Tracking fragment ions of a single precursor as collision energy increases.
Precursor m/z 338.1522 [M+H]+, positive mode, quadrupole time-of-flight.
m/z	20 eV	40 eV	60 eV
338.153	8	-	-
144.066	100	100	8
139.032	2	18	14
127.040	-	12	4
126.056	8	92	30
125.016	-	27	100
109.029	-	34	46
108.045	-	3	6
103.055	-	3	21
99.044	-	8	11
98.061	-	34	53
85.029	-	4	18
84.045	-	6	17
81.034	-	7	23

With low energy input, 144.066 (C6H10NO3+) is the prominent product ion; with high energy input, 125.016 (C7H6Cl+) is.
Top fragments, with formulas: 144.066 C6H10NO3+; 127.040 C6H7O3+; 126.056 C6H8NO2+; 125.016 C7H6Cl+; 109.029 C6H5O2+; 99.044 C5H7O2+; 98.061 C5H8NO+; 85.029 C4H5O2+
Formula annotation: C18H24ClNO3
Candidate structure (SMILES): CC(C)C(C)(Cc1ccc(Cl)cc1)NC(=O)CC1COC(=O)C1
